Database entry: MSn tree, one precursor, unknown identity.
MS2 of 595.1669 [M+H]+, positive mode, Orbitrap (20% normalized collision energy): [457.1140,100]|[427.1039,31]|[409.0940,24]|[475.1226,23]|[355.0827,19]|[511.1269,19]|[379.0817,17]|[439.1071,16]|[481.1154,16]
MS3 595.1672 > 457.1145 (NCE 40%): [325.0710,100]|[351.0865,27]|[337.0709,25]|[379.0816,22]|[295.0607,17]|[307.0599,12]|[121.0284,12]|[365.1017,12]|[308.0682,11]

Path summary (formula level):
C27H31O15+ -(C4H10O5)-> C23H21O10+
Q: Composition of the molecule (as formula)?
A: C27H30O15
Q: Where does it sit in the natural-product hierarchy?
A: Shikimates and Phenylpropanoids / Flavonoids
Q: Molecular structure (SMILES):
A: O=c1cc(-c2ccc(O)cc2)oc2c(C3OC(CO)C(O)C(O)C3O)c(O)c(C3OC(CO)C(O)C(O)C3O)c(O)c12
Q: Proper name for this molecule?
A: Vicenin 2
Q: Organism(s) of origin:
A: Passiflora incarnata, Citrus reticulata, among others
